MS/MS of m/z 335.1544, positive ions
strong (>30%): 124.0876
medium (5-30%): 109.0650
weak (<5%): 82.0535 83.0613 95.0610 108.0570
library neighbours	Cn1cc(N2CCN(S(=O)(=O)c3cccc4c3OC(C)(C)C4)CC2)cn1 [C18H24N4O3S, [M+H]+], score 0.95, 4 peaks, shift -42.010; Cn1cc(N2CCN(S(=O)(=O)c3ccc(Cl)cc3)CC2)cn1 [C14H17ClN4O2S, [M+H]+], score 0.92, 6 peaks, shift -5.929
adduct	[M+H]+
neutral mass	334.1463
candidate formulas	C16H22N4O2S (+2.3 ppm), C13H26ClF3N2S (+4.2 ppm), C15H26O6S (+6.3 ppm), C11H20F2N8S (-8.5 ppm), C12H24F2O8 (+9.6 ppm); 55 CHNOPSFCl formulas within 10 ppm
formula	C16H22N4O2S
fragments	124.0876 C6H10N3+; 108.0570 C5H6N3+
rdbe	8
smiles	Cc1ccc(C)c(S(=O)(=O)N2CCN(c3cnn(C)c3)CC2)c1
instrument	Bruker timsTOF Pro 2
collision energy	60 eV
ccs	178.9
